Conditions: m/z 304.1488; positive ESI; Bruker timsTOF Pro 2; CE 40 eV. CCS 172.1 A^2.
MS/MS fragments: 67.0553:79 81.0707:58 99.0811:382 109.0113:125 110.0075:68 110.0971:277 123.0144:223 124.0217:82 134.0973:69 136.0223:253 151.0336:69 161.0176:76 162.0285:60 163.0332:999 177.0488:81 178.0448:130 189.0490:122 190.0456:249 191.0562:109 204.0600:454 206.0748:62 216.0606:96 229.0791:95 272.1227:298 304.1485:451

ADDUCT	[M+H]+
NEUTRAL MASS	303.1405
NEUTRAL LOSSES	CH4O (methanol) to 272.1227
FORMULA	C16H21N3OS
GROUPS	methoxy; aniline nitrogen; thiophene
SMILES	c1ccsc1-c1cncc(N2CCCC(C)(OC)CC2)n1
